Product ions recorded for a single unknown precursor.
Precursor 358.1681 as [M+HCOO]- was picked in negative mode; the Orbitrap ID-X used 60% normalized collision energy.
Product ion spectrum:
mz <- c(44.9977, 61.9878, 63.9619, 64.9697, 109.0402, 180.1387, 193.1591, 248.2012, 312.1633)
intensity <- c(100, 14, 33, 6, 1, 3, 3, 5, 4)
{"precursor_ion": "C17H28NO5S-", "fragments": "248.2012 C16H26NO-, 64.9697 HO2S-, 63.9619 O2S-", "formula": "C16H27NO3S", "groups": "amide", "smiles": "O=C(NC1CCS(=O)(=O)CC1)C1CCC2CCCCC2C1"}
